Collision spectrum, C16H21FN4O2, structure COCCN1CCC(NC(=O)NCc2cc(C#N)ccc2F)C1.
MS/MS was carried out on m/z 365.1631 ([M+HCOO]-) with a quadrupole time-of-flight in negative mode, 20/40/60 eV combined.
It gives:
-----
> 299.156   21
> 299.150   100
> 168.113   85
> 145.042   19
> 145.039   8
> 118.032   5
> 118.028   3
> 102.034   11
-----
Ion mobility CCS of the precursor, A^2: 191.3
